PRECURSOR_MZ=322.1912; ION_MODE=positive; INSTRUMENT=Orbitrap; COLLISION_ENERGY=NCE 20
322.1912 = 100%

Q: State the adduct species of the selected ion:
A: [M+H]+
Q: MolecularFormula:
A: C20H23N3O
Q: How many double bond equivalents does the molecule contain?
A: 11
